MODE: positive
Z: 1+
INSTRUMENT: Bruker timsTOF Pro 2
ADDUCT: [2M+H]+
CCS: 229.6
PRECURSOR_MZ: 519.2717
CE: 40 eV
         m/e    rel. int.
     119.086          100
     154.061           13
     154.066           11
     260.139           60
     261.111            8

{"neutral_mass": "259.1321", "formula": "C14H17N3O2", "fragments": "260.139 C14H18N3O2+, 154.061 C6H8N3O2+, 119.086 C9H11+", "name": "N-[(2,6-dimethylphenyl)methyl]-N,3-dimethyl-1,2,4-oxadiazole-5-carboxamide", "smiles": "Cc1noc(C(=O)N(C)Cc2c(C)cccc2C)n1"}
